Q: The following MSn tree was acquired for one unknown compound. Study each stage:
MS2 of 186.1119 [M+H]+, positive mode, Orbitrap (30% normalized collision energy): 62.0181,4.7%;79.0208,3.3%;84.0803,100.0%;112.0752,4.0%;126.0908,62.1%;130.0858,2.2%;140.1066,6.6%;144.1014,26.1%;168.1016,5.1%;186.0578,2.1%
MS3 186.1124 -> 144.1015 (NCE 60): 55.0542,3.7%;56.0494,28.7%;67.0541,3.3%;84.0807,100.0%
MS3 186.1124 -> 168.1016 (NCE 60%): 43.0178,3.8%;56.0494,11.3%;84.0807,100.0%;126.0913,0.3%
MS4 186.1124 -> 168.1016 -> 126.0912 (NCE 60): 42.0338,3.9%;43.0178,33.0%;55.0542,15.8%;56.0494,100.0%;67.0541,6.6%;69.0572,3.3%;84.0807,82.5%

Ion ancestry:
C9H16NO3+ -(C2H2O)-> C7H14NO2+
C9H16NO3+ -(H2O)-> C9H14NO2+ -(C2H2O)-> C7H12NO+
Question: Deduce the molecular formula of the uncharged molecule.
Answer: C9H15NO3
Question: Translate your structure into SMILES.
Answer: CC(=O)N1CCCCC1CC(=O)O
Question: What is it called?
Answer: 1-Acetyl-2-piperidineacetic Acid
